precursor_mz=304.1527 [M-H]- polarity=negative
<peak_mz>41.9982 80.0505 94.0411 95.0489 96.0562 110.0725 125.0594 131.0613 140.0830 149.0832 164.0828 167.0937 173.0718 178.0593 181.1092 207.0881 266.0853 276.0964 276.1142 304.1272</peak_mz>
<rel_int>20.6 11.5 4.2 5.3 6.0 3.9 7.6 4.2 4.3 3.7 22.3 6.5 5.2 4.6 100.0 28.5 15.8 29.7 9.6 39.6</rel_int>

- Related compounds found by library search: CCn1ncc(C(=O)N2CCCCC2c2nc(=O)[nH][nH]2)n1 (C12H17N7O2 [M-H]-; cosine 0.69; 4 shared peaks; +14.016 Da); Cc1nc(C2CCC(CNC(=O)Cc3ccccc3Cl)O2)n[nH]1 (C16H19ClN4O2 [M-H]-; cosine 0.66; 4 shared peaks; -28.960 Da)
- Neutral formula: C13H19N7O2
- The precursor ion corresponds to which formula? C13H18N7O2-
- Main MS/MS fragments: 207.0881 C9H11N4O2-, 181.1092 C8H13N4O-, 164.0828 C8H10N3O-
- Diagnostic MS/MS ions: 41.9982 = cyanate
- Top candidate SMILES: c12nc(COC)nn1CC(NC(=O)Nc1cnn(C)c1)CC2
- Instrument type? Orbitrap ID-X, MSn scans merged into one pseudo-MS2
- Energy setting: NCE 20/30/40/60 merged
